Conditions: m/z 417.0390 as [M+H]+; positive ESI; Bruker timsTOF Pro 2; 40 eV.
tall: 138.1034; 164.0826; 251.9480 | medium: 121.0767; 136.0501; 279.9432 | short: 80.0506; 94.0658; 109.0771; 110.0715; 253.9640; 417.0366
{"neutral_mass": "416.0306", "precursor_ion": "C18H18BrN4OS+", "fragments": "279.9432 C11H7BrNOS+; 253.9640 C10H9BrNS+; 251.9480 C10H7BrNS+; 164.0826 C8H10N3O+; 138.1034 C7H12N3+; 136.0501 C6H6N3O+; 121.0767 C7H9N2+; 110.0715 C5H8N3+", "formula": "C18H17BrN4OS", "rdbe": "12", "groups": "amide; benzene ring; pyrazole; thiazole; aryl bromide", "smiles": "Cn1nc2c(c1NC(=O)Cc1csc(-c3cccc(Br)c3)n1)CCC2"}
